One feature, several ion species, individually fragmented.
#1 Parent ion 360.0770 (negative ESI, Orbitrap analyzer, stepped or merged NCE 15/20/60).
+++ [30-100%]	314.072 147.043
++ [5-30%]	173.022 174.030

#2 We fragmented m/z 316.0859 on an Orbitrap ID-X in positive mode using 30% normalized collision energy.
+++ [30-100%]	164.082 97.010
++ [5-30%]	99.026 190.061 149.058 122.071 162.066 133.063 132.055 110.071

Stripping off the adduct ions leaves 315.0788 from 360.0770 as [M+HCOO]-, 315.0786 from 316.0859 as [M+H]+.
- Formula: C14H13N5O2S
- Peak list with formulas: from the [M+H]+ precursor, 99.026 C5H7S+, 97.010 C5H5S+
- Molecule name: N-[3-methoxy-5-(1H-tetraazol-1-yl)phenyl]-2-(2-thienyl)acetamide
- Predicted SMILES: c1(CC(=O)Nc2cc(OC)cc(-n3cnnn3)c2)cccs1
